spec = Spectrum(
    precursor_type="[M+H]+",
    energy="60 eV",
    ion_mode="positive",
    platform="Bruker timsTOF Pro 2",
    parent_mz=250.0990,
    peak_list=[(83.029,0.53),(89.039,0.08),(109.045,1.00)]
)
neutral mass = 249.0914
candidate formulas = C12H12FN3O2 (+1.5 ppm), C9H16ClF4N (+3.9 ppm), C10H17FNO3P (-5.2 ppm), C15H11N3O (+6.1 ppm), C12H15N3OS (-7.5 ppm); 14 CHNOPSFCl formulas within 10 ppm
formula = C12H12FN3O2
fragments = 109.045 C7H6F+; 89.039 C7H5+
name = 5-ethyl-1-[(4-fluorophenyl)methyl]-1H-1,2,3-triazole-4-carboxylic acid
smiles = CCc1c(C(=O)O)nnn1Cc1ccc(F)cc1
